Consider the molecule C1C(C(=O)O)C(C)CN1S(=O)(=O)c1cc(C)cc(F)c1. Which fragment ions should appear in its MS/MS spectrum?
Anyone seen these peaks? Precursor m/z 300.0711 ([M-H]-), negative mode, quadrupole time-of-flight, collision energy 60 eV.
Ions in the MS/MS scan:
173.008:19[C7H6FO2S-] 125.041:7 124.057:5 109.046:100[C7H6F-] 89.040:28
